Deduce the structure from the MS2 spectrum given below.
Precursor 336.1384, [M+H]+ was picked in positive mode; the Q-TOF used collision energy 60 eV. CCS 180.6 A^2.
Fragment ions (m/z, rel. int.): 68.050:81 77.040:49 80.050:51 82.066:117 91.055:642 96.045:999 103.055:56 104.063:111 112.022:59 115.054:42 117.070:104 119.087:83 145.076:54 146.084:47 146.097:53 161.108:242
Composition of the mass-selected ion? C16H22N3O3S+
Note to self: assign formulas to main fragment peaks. 161.108 C10H13N2+; 91.055 C7H7+; 82.066 C5H8N+
So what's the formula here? C16H21N3O3S
Rings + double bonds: 8
Give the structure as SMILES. CC(C)c1ccc(-c2noc(CC3CNCCS3(=O)=O)n2)cc1
